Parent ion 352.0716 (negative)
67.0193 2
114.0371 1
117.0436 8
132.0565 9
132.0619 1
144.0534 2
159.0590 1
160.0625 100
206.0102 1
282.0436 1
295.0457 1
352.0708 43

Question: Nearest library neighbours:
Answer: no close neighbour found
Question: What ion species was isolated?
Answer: [M-H]-
Question: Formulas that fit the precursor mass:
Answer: C16H12ClN7O (-0.9 ppm), C17H15N5S2 (+5.6 ppm), C11H18ClFN5O3P (-8.8 ppm); 110 CHNOPSFCl formulas within 10 ppm
Question: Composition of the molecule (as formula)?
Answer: C16H12ClN7O
Question: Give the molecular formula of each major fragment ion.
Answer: 160.0625 C7H6N5-
Question: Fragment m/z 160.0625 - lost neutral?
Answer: C9H5ClN2O
Question: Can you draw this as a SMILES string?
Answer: Clc1ccc(-c2noc(Cn3nnnc3Cc3ccccn3)n2)cc1
Question: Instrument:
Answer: Bruker timsTOF Pro 2
Question: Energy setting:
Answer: stepped 20/40/60 eV
Question: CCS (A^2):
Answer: 188.6
